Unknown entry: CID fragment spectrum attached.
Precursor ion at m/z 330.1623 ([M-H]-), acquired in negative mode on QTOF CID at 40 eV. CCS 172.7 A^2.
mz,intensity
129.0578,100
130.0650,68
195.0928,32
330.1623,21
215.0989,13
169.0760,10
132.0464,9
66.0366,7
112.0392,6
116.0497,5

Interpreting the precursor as [M-H]- gives M = 330.1623 + 1.0073, i.e. 331.1696 Da.
With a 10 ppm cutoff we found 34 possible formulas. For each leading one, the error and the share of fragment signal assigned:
C18H22FN3O2 -0.1 ppm, 100%
C8H20F3N9O2 +1.1 ppm, 98%
C11H19F2N9O +4.6 ppm, 100%
C14H18FN9 +8.0 ppm, 96%
Fragment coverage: C18H22FN3O2 equals C11H19F2N9O. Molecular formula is C18H22FN3O2 (-0.1 ppm, RDBE 9).
Annotated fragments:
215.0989 C13H12FN2-, loss of C5H9NO2
195.0928 C13H11N2-, loss of C5H10FNO2
169.0760 C11H9N2-, loss of C7H12FNO2
130.0650 C9H8N-, loss of C9H13FN2O2
129.0578 C9H7N-, loss of C9H14FN2O2
116.0497 C8H6N-, loss of C10H15FN2O2
112.0392 C5H6NO2-, loss of C13H15FN2
The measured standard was 4-{[(2S,4R)-4-fluoro-2-(morpholine-4-carbonyl)pyrrolidin-1-yl]methyl}-1H-indole (C18H22FN3O2), SMILES O=C(C1CC(F)CN1Cc1cccc2[nH]ccc12)N1CCOCC1.
